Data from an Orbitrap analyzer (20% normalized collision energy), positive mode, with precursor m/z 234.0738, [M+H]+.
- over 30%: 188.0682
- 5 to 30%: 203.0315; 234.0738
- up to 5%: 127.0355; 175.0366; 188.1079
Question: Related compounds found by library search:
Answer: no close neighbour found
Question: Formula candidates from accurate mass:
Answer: C10H10F3NO2 (+0.7 ppm), C8H7N7O2 (+1.7 ppm), C13H12FNS (-4.0 ppm); 6 CHNOPSFCl formulas within 5 ppm
Question: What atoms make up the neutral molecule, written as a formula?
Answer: C10H10F3NO2
Question: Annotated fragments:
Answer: 203.0315 C9H6F3O2+; 188.0682 C9H9F3N+
Question: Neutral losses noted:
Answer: CH5N (methylamine) to 203.0315, CH2O2 (formic acid (or H2O + CO)) to 188.0682
Question: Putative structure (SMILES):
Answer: CNC(C(=O)O)c1ccc(C(F)(F)F)cc1
